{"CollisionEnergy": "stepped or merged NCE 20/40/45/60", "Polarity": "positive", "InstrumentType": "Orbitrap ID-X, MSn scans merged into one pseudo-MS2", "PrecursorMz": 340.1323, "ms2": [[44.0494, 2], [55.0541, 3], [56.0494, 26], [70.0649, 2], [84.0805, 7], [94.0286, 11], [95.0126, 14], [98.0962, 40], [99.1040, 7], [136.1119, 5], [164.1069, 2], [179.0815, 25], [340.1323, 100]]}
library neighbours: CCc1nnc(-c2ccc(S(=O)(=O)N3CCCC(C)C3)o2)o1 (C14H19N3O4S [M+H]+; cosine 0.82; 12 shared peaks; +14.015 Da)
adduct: [M+H]+
formula: C15H21N3O4S
precursor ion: C15H22N3O4S+
fragments: 179.0815 C9H11N2O2+; 98.0962 C6H12N+; 56.0494 C3H6N+
smiles: CC1CCN(S(=O)(=O)c2ccc(-c3nnc(C(C)C)o3)o2)CC1
name: 4-METHYL-1-({5-[5-(PROPAN-2-YL)-1,3,4-OXADIAZOL-2-YL]FURAN-2-YL}SULFONYL)PIPERIDINE
